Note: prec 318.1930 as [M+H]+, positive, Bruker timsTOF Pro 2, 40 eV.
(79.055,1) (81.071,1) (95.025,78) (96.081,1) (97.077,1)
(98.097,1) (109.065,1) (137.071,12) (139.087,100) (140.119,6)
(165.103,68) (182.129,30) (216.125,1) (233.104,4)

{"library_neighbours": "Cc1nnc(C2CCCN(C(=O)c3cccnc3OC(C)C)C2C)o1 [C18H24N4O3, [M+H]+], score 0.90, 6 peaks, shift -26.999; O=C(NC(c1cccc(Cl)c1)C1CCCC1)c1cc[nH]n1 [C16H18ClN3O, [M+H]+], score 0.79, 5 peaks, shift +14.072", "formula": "C16H23N5O2", "smiles": "O=C(c1ccnn1C(C)C)N1CCCC(c2nnc(C)o2)C1C"}
